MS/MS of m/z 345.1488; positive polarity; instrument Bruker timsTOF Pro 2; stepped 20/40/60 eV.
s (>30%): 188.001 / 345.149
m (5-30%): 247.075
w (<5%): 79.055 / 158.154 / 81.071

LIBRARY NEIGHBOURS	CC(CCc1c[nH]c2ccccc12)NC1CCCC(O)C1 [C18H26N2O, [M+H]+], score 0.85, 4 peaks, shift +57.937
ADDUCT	[M+H]+
NEUTRAL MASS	344.1406
FORMULA	C15H24N2O5S
GROUPS	amide; sulfonamide; furan
SMILES	C(C1CCCCO1)N(CCC)C(=O)c1cc(S(N)(=O)=O)oc1C
